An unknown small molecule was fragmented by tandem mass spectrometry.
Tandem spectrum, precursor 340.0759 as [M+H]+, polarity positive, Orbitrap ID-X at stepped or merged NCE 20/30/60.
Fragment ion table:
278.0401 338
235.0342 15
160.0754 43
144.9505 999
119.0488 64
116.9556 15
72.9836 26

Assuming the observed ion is [M+H]+, M is 340.0759 - 1.0073 = 339.0686 Da.
Formula: C16H18ClNO3S, -2.9 ppm, RDBE 8 (one of 47 candidates at 5 ppm).
Working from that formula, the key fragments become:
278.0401 C14H13ClNOS+, loss of C2H6O2
160.0754 C10H10NO+, loss of C6H9ClO2S
144.9505 C5H2ClOS+, loss of C11H17NO2
119.0488 C8H7O+, loss of C8H12ClNO2S
Substructure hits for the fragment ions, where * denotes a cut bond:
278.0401 *C(CNC(=O)c1ccc(Cl)s1)c1ccc(C)cc1
160.0754 *C(=O)NCC(*)c1ccc(C)cc1
144.9505 *C(=O)c1ccc(Cl)s1
119.0488 *OC(*)c1ccc(C)cc1
These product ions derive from Cc1ccc(C(CNC(=O)c2ccc(Cl)s2)OCCO)cc1, molecular formula C16H18ClNO3S.
